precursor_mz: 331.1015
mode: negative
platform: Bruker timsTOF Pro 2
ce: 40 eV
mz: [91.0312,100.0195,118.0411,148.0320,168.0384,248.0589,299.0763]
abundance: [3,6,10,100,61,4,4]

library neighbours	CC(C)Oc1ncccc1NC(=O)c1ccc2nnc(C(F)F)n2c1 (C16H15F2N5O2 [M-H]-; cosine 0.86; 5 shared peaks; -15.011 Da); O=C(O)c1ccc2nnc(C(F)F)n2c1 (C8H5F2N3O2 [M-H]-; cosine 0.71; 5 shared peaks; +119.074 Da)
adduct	[M-H]-
formula	C16H14F2N4O2
fragments	168.0384 C7H4F2N3-, 148.0320 C7H3FN3-, 118.0411 C6H4N3-
smiles	c1cc(C(=O)NCc2ccccc2OC)cn2c(C(F)F)nnc12
name	3-(difluoromethyl)-N-[(2-methoxyphenyl)methyl]-[1,2,4]triazolo[4,3-a]pyridine-6-carboxamide
